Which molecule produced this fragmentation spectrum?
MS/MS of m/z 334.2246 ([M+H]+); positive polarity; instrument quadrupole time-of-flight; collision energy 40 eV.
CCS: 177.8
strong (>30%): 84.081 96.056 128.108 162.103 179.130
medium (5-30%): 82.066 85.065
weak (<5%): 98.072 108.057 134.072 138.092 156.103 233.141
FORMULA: C17H27N5O2
NAME: 2,2-dimethyl-N-(1-oxo-1-{4-[(pyridazin-3-yl)amino]piperidin-1-yl}propan-2-yl)propanamide
SMILES: CC(NC(=O)C(C)(C)C)C(=O)N1CCC(Nc2cccnn2)CC1
